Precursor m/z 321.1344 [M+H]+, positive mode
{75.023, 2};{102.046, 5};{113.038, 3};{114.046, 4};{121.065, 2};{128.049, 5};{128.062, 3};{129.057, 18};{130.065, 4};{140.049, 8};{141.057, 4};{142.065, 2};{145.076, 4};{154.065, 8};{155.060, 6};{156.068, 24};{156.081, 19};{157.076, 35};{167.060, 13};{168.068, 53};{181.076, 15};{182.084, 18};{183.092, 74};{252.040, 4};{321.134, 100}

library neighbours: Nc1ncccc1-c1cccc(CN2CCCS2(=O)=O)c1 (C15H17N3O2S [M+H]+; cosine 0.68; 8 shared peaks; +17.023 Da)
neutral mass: 320.1273
candidate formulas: C18H16N4O2 (-0.6 ppm), C9H18FN8O2P (-1.0 ppm), C8H22FN4O6P (+3.2 ppm); 27 CHNOPSFCl formulas within 5 ppm
formula: C18H16N4O2
smiles: NC(=O)c1cc(OC2CN(c3ccnc4ccccc34)C2)ccn1
instrument: Orbitrap ID-X, MSn scans merged into one pseudo-MS2
collision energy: NCE 20/40/45/60 merged
